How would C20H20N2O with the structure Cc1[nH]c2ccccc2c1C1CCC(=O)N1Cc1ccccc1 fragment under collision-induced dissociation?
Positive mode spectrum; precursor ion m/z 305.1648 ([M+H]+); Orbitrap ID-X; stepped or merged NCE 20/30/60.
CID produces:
mz,intensity,formula
42.0337,7,C2H4N+
91.0540,92,C7H7+
108.0807,7,C7H10N+
129.0695,18,C10H9+
153.0695,9,C12H9+
155.0725,14,C11H9N+
170.0964,100,C12H12N+
198.0914,33,C13H12NO+
200.1070,22,C13H14NO+
222.1279,6,
260.1434,13,C19H18N+
305.1649,59,C20H21N2O+
